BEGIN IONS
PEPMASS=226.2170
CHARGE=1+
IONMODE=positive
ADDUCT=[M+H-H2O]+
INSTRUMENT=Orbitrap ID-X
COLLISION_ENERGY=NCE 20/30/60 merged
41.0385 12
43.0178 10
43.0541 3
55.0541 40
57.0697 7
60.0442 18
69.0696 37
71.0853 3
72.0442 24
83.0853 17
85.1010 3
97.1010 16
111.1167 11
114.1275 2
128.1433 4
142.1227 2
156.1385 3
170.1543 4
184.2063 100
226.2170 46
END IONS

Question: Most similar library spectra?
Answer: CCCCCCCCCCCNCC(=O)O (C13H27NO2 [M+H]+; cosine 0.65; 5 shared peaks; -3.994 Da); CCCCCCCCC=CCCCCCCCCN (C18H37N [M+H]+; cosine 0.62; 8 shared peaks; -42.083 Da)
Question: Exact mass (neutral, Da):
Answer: 243.2198
Question: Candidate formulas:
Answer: C14H29NO2 (+1.9 ppm)
Question: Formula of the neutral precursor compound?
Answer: C14H29NO2
Question: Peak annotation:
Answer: 184.2063 C12H26N+, 72.0442 C3H6NO+, 69.0696 C5H9+, 60.0442 C2H6NO+, 55.0541 C4H7+
Question: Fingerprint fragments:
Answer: 57.0697 = butyl cation
Question: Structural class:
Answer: Alcohols and polyols
Question: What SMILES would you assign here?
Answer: CC(=O)NCCCCCCCCCC(C)(C)O
Question: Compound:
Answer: N-(10-hydroxy-10-methylundecyl)acetamide
